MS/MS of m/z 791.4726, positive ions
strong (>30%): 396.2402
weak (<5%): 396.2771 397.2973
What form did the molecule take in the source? [2M+H]+
Elemental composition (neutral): C22H29N5O2
Instrument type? Bruker timsTOF Pro 2
CE: 20 eV
CCS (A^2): 276.4
